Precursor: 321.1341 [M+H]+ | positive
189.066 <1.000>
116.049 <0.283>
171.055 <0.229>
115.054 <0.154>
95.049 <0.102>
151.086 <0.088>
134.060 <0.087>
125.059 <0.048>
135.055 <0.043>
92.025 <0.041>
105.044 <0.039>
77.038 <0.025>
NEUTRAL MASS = 320.1273
FORMULA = C18H16N4O2
FRAGMENTS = 171.055 C10H7N2O+, 116.049 C8H6N+, 95.049 C6H7O+
DIAGNOSTIC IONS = 77.038 = phenyl
NAME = 5-Phenyl-2H-pyrazole-3-carboxylic acid (4-methoxy-benzylidene)-hydrazide
SMILES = COc1ccc(C=NNC(=O)c2cc(-c3ccccc3)n[nH]2)cc1
INSTRUMENT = Orbitrap ID-X
COLLISION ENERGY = 60% (normalized)
